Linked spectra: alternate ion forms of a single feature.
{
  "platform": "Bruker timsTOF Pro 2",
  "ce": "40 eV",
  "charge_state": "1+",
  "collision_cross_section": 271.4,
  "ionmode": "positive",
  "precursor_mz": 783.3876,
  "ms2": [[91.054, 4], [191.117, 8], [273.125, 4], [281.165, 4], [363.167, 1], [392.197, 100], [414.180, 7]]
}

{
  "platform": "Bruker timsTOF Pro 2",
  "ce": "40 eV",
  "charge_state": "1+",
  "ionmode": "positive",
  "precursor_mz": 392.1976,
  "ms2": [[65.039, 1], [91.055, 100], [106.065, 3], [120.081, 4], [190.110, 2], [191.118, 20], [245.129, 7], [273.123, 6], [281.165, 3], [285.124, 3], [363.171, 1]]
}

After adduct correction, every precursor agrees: 391.1902 from 783.3876 as [2M+H]+, 391.1903 from 392.1976 as [M+H]+.
MolecularFormula:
C23H25N3O3
Major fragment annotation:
from the [2M+H]+ precursor, 392.197 C23H26N3O3+; 281.165 C18H21N2O+; 273.125 C15H17N2O3+; 191.117 C11H15N2O+; 91.054 C7H7+
Deduced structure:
Cc1cc(NC(=O)C2CC(=O)N(Cc3ccccc3)C2)ccc1N1CCCC1=O
